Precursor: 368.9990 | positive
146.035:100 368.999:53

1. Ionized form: [M+H]+
2. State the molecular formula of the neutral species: C16H9BrN4O2
3. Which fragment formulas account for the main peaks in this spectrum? 146.035 C7H4N3O+
4. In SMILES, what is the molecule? O=C(Oc1cnc2c(Br)cccc2c1)c1cnn2cccnc12
5. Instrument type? Bruker timsTOF Pro 2
6. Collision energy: 20 eV
7. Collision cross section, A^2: 175.7
